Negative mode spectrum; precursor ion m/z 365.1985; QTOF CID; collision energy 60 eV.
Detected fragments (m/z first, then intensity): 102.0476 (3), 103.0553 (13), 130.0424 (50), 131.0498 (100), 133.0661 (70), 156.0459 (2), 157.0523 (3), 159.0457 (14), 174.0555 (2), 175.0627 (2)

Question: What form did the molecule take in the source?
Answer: [M-H]-
Question: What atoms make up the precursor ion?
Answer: C21H25N4O2-
Question: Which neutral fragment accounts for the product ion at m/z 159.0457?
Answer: C11H18N4
Question: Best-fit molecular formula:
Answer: C21H26N4O2
Question: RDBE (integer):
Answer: 11
Question: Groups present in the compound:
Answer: amide, phenol, tertiary amine, aniline nitrogen, benzene ring, pyridine, piperazine
Question: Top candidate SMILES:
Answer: CN1CCN(c2ncccc2CNC(=O)C2CCc3cccc(O)c32)CC1
